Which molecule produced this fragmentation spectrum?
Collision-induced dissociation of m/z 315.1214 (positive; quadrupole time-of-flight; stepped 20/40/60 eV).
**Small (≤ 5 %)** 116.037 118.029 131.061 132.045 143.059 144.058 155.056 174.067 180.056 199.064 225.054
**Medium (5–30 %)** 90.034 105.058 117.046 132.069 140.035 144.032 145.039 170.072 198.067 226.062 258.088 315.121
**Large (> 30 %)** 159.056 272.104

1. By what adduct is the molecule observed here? [M+H]+
2. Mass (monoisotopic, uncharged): 314.1127
3. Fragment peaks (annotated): 159.056 C9H7N2O+; 144.058 C8H6N3+; 140.035 C6H6NO3+; 118.029 C7H4NO+; 90.034 C6H4N+
4. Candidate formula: C14H14N6O3
5. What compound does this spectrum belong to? 5-(methoxymethyl)-N-[3-(1-methyl-1H-1,2,3,4-tetrazol-5-yl)phenyl]-1,2-oxazole-3-carboxamide
6. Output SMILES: N(C(=O)c1cc(COC)on1)c1cccc(-c2nnnn2C)c1
